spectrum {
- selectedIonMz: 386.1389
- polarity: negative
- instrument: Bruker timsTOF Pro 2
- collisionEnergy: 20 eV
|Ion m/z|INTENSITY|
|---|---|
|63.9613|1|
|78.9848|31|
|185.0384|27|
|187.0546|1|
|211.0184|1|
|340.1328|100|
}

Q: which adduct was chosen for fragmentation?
[M+HCOO]-
Molecule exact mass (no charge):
341.1409
Parent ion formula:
C16H24N3O6S-
Fragmentation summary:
340.1328 C15H22N3O4S-; 185.0384 C7H9N2O2S-; 78.9848 CH3O2S-
Any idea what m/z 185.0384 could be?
C7H9N2O2S-
Annotated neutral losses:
CH2O2 (formic acid from the adduct) to 340.1328
Composition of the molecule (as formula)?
C15H23N3O4S
How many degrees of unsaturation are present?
6
List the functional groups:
sulfone, methoxy, urea, pyridine
Proposed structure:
COCC1(CNC(=O)NCc2ncccc2S(C)(=O)=O)CCC1
